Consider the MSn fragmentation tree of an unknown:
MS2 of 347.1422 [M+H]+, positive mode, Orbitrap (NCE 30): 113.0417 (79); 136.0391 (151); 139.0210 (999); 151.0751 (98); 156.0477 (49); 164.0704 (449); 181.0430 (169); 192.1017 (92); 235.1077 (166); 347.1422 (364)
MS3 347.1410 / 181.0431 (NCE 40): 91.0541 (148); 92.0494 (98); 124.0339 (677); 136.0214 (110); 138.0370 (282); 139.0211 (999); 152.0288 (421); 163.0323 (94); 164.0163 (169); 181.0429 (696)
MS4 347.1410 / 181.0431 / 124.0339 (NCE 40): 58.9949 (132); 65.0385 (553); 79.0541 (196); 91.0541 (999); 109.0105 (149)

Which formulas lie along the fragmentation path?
C18H23N2O3S+, minus C10H14O2 gives C8H9N2OS+
formula: C18H22N2O3S
smiles: CCOc1ccc(C=NNC(=O)c2csc(C)c2C)c(OCC)c1
